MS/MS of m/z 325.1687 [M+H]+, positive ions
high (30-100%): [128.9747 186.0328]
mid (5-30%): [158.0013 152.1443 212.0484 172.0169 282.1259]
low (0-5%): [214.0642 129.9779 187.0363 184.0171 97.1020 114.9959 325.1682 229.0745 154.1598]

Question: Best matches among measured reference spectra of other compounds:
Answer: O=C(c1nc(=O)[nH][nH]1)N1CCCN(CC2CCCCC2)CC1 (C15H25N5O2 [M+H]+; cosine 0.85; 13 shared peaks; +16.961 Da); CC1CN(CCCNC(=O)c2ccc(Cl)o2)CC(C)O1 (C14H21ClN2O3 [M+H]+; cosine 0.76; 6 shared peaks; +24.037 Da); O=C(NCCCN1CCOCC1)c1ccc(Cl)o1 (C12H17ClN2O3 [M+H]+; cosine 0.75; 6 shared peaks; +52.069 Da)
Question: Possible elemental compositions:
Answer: C13H26FN2O4P (0.0 ppm), C15H24N4O2S (-1.8 ppm), C14H28O6S (+2.4 ppm), C17H25ClN2O2 (+3.0 ppm); 33 CHNOPSFCl formulas within 10 ppm
Question: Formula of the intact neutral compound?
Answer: C17H25ClN2O2
Question: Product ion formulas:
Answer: 158.0013 C6H5ClNO2+; 152.1443 C10H18N+; 128.9747 C5H2ClO2+
Question: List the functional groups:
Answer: amide, tertiary amine, furan, aryl chloride
Question: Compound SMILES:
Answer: O=C(c1ccc(Cl)o1)N1CCCN(CC2CCCCC2)CC1
Question: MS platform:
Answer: Bruker timsTOF Pro 2
Question: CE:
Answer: 40 eV
Question: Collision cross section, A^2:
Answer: 176.5
